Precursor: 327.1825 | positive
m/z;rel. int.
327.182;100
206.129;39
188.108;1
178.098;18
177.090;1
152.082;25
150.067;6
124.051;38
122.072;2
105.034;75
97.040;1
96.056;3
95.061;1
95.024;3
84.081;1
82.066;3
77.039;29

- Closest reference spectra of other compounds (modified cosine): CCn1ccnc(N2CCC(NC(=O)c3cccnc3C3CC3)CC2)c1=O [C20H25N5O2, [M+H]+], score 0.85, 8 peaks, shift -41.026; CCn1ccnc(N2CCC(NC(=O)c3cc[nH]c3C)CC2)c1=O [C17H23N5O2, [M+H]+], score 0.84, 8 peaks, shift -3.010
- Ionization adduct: [M+H]+
- Formula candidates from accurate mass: C11H22N10S (+0.8 ppm), C18H22N4O2 (+2.9 ppm), C15H28F2O3S (+7.7 ppm); 32 CHNOPSFCl formulas within 10 ppm
- Which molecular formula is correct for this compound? C18H22N4O2
- Tentative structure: CCOc1cncc(N2CCC(NC(=O)c3ccccc3)CC2)n1
- Instrument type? Bruker timsTOF Pro 2
- Collision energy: 20/40/60 eV combined
- CCS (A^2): 185.9
